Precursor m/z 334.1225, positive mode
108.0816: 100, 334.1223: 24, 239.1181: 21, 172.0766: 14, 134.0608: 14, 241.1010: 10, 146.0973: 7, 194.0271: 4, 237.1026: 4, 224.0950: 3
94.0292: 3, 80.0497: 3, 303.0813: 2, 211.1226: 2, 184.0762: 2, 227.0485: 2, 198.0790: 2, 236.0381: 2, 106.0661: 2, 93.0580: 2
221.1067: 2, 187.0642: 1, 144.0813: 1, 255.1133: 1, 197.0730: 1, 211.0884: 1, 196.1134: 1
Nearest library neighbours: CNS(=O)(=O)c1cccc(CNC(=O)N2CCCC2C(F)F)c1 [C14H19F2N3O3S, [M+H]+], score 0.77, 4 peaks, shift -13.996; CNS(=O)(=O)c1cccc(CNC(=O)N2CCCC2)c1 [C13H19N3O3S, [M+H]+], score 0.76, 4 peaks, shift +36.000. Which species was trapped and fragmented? [M+H]+. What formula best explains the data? C16H19N3O3S. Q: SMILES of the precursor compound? O=S(=O)(NC)c1ccc(C)c(NC(=O)c2cccn2C2CC2)c1. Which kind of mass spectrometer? Bruker timsTOF Pro 2. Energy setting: 20 eV. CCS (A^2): 181.1.
